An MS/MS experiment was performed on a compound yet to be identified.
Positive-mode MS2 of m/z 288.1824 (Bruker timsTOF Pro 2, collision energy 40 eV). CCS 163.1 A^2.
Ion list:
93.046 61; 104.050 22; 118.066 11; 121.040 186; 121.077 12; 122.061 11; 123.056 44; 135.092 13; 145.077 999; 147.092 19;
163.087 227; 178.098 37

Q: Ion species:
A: [M+H]+
Q: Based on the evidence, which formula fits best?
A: C15H21N5O
Q: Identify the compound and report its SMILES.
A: n1cccn1CCN(C)C(=O)c1cccnc1NC(C)C
Q: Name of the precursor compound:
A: N-methyl-2-[(propan-2-yl)amino]-N-[2-(1H-pyrazol-1-yl)ethyl]pyridine-3-carboxamide
